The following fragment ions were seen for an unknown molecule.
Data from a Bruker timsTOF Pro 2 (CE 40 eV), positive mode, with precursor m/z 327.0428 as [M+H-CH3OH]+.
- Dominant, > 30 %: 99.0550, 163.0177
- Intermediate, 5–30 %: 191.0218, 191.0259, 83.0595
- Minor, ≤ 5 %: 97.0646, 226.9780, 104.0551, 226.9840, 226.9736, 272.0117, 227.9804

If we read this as [M+H-CH3OH]+, the neutral should be 327.0428 + 31.0189 = 358.0617 Da.
150 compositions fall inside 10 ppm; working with C12H14F4N2O4S (+1.9 ppm; RDBE 5).
Top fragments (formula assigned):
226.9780 C7H3F4O2S+, loss of C4H8N2O
163.0177 C4H7N2O3S+, loss of C7H4F4
99.0550 C4H7N2O+, loss of C7H4F4O2S
83.0595 C4H7N2+, loss of C7H4F4O3S
Which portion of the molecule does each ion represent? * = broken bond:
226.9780 *S(=O)(=O)c1ccc(F)c(C(F)(F)F)c1
163.0177 *CCN(CC(N)=O)S(*)(=O)=O
99.0550 *CCN(*)CC(N)=O
Identification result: 2-[N-(2-methoxyethyl)-4-fluoro-3-(trifluoromethyl)benzenesulfonamido]acetamide (C12H14F4N2O4S) with SMILES COCCN(CC(N)=O)S(=O)(=O)c1ccc(F)c(C(F)(F)F)c1.
